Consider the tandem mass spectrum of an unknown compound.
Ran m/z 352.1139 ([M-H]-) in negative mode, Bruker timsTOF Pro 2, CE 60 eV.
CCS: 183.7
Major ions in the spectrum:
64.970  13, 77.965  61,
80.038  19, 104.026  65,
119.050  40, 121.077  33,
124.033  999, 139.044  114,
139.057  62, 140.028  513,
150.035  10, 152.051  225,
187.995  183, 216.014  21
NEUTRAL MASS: 353.1209
PRECURSOR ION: C16H19FN3O3S-
FRAGMENTS: 139.057 C8H8FO-, 121.077 C7H9N2-, 119.050 C8H7O-, 77.965 NO2S-
FORMULA: C16H20FN3O3S
RDBE: 8
GROUPS: methoxy, sulfonamide, benzene ring, imidazole, aryl fluoride
SMILES: COc1ccc(S(=O)(=O)NCC2CCc3nccn3C2)c(C)c1F
NAME: 3-fluoro-N-({5H,6H,7H,8H-imidazo[1,2-a]pyridin-6-yl}methyl)-4-methoxy-2-methylbenzene-1-sulfonamide
